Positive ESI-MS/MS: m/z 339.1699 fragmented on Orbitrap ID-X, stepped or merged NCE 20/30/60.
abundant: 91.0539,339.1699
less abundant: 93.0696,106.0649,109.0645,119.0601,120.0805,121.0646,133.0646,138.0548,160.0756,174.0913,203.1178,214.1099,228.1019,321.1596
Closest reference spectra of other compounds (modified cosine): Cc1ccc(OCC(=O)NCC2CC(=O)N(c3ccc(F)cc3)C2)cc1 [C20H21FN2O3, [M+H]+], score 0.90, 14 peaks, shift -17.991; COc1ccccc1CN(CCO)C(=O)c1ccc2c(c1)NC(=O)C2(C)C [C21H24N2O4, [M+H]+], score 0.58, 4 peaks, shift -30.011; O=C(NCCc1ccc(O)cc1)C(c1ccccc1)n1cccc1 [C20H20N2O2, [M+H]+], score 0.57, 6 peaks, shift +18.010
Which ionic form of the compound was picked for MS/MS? [M+H]+
Which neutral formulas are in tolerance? C8H22F4N8S (+0.6 ppm), C18H24F2N2S (-0.6 ppm), C20H22N2O3 (-1.2 ppm), C13H19FN8O2 (+3.3 ppm), C13H27FN4OS2 (+4.7 ppm); 22 CHNOPSFCl formulas within 5 ppm
Predicted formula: C20H22N2O3
What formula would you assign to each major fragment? 321.1596 C20H21N2O2+; 160.0756 C10H10NO+; 138.0548 C7H8NO2+; 121.0646 C8H9O+; 91.0539 C7H7+
Structure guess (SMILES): Cc1ccccc1OCC(=O)NCC1CC(=O)N(c2ccccc2)C1
